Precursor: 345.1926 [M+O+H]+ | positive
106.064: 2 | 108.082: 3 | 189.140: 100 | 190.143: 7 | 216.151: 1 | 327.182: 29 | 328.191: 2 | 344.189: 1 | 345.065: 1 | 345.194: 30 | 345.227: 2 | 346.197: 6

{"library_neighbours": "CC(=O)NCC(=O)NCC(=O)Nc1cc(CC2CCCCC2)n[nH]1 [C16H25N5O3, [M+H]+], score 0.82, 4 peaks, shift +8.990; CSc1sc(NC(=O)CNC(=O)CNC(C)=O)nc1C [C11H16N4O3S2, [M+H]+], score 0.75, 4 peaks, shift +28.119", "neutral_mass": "328.1899", "formula": "C18H24N4O2", "fragments": "327.182 C18H23N4O2+; 189.140 C12H17N2+; 108.082 C7H10N+", "name": "2-methyl-3-[(2-{5-[(2R)-oxolan-2-yl]-1,3,4-oxadiazol-2-yl}piperidin-1-yl)methyl]pyridine", "smiles": "C1(c2nnc(C3CCCCN3Cc3cccnc3C)o2)CCCO1", "instrument": "Bruker timsTOF Pro 2", "collision_energy": "20 eV", "ccs": "175.0"}
